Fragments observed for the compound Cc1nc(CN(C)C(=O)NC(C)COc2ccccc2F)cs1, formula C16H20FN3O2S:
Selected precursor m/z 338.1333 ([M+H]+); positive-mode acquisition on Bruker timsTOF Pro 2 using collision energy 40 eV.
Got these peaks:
70.9953 8
112.0220 100
143.0643 16
CCS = 175.1
